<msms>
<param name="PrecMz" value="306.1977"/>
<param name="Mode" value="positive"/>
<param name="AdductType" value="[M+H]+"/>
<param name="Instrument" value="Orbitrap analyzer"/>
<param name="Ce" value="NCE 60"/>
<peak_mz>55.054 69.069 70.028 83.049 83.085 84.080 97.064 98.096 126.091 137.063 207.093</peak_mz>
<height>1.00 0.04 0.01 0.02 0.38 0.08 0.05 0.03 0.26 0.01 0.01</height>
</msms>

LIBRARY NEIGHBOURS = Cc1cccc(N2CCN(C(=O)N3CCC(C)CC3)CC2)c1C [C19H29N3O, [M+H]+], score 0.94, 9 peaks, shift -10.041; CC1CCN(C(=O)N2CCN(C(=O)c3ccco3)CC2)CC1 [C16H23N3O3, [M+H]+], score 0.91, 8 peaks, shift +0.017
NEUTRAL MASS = 305.1903
CANDIDATE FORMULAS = C17H24FN3O (+0.3 ppm), C7H22F3N9O (+1.6 ppm), C14H25F2N3O2 (-3.5 ppm), C20H23N3 (+4.0 ppm); 6 CHNOPSFCl formulas within 5 ppm
FORMULA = C17H24FN3O
FRAGMENTS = 126.091 C7H12NO+, 97.064 C6H9O+, 84.080 C5H10N+, 83.085 C6H11+, 55.054 C4H7+
SMILES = N1(C(=O)N2CCC(C)CC2)CCN(c2ccc(F)cc2)CC1
NAME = 4-(4-fluorophenyl)piperazinyl 4-methylpiperidyl ketone
